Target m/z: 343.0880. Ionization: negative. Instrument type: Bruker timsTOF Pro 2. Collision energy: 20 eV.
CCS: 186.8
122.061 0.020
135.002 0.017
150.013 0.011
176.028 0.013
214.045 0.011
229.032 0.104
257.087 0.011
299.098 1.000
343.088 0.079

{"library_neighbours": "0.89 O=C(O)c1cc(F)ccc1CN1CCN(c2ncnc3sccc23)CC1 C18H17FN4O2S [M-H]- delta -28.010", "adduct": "[M-H]-", "neutral_mass": "344.0943", "candidate_formulas": "C16H16N4O3S (+2.8 ppm), C8H21ClN8OS2 (-4.5 ppm), C11H16F4N4O2S (+6.6 ppm), C14H26Cl2O3S (-7.8 ppm); 96 CHNOPSFCl formulas within 10 ppm", "formula": "C16H16N4O3S", "neutral_losses": "CO2 (carbon dioxide) to 299.098", "smiles": "O=C(O)c1occc1CN1CCN(c2ncnc3ccsc23)CC1"}
